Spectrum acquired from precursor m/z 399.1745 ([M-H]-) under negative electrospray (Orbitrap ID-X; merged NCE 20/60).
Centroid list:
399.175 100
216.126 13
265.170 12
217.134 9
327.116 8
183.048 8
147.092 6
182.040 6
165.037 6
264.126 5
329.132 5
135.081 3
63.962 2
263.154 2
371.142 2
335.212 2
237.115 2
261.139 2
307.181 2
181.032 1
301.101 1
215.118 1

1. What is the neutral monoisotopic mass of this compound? 400.1821
2. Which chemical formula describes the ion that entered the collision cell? C22H27N2O3S-
3. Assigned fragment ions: 327.116 C18H19N2O2S-; 217.134 C13H17N2O-; 216.126 C13H16N2O-
4. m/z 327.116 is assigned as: C18H19N2O2S-
5. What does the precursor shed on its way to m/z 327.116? C4H8O
6. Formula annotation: C22H28N2O3S
7. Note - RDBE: 10
8. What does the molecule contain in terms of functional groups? amide, aniline nitrogen, sulfonamide, benzene ring
9. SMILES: Cc1cc(C)c(S(=O)(=O)Nc2ccc3c(c2)N(C(=O)C(C)C)CCC3)cc1C
